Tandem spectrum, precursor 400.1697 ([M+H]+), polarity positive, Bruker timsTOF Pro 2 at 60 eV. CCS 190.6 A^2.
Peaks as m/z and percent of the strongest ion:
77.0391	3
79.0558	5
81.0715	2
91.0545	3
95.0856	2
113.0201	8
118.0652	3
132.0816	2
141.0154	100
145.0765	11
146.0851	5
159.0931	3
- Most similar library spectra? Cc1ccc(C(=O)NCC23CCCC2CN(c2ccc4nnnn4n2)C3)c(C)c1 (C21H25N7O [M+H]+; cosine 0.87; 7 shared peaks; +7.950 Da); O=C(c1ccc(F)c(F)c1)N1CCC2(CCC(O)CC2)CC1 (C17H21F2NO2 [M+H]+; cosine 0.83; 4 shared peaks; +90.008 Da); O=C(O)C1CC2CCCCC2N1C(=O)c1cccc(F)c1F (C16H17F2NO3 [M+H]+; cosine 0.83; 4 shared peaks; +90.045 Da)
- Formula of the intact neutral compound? C19H19F2N7O
- Peak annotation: 145.0765 C9H9N2+, 141.0154 C7H3F2O+, 113.0201 C6H3F2+
- Degrees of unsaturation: 13
- Annotated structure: O=C(NCC12CCCC1CN(c1ccc3nnnn3n1)C2)c1c(F)cccc1F
